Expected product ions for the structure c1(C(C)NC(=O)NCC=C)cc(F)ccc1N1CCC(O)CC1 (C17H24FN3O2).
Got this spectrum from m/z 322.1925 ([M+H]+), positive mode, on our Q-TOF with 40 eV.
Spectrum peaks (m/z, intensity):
major, 30-100%: [204.119 [C13H15FN+], 178.103 [C11H13FN+]]
moderate, 5-30%: [222.129 [C13H17FNO+], 150.072 [C9H9FN+], 162.072 [C10H9FN+], 163.080 [C10H10FN+], 136.056 [C8H7FN+], 148.056 [C9H7FN+]]
Ion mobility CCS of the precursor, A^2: 176.1
